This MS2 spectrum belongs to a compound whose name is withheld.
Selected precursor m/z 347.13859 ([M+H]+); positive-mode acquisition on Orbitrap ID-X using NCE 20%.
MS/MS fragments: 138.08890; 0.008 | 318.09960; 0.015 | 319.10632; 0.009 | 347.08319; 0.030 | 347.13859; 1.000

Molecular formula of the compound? C21H18N2O3. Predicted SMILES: CCOc1ccc(NC(=O)c2oc3ccccc3c2C)c2cccnc12.
